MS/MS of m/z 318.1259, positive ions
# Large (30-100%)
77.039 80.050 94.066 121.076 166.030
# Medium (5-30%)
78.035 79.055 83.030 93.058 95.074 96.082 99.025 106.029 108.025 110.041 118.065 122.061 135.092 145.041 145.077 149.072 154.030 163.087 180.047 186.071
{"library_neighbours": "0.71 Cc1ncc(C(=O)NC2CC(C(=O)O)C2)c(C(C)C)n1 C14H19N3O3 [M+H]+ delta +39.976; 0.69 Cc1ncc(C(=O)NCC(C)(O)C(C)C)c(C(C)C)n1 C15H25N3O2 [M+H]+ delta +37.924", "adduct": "[M+H]+", "formula": "C16H16FN3O3", "smiles": "c1nc(C)nc(C(C)C)c1C(=O)Nc1cc(C(=O)O)ccc1F", "instrument": "Bruker timsTOF Pro 2", "collision_energy": "60 eV", "ccs": "174.7"}
